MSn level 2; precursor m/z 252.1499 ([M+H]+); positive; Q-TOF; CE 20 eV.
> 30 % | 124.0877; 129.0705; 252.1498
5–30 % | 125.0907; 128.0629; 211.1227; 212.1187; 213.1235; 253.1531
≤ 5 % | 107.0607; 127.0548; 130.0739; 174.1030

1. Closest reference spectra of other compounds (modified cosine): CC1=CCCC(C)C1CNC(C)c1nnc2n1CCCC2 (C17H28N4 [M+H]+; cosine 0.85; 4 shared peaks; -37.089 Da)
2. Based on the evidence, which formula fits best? C16H17N3
3. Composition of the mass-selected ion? C16H18N3+
4. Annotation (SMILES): Cc1cc(C)nc(NC(CC#C)c2ccccc2)n1
